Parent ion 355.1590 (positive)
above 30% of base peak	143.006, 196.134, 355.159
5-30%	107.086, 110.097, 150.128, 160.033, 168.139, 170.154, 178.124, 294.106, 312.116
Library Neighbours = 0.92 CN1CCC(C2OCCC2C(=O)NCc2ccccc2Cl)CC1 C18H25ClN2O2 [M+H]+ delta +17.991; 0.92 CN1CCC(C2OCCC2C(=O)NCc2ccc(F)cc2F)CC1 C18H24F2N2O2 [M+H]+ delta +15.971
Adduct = [M+H]+
Candidate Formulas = C11H18N10O4 (+1.3 ppm), C18H24ClFN2O2 (+1.9 ppm), C14H22F4N4S (+4.5 ppm), C21H23ClN2O (+5.2 ppm); 65 CHNOPSFCl formulas within 10 ppm
Formula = C18H24ClFN2O2
Fragments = 312.116 C16H20ClFNO2+; 294.106 C16H18ClFNO+; 196.134 C11H18NO2+; 168.139 C10H18NO+; 143.006 C7H5ClF+
Smiles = CN1CCC(C2OCCC2C(=O)NCc2c(F)cccc2Cl)CC1
Instrument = Bruker timsTOF Pro 2
Collision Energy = 40 eV
Ccs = 178.7
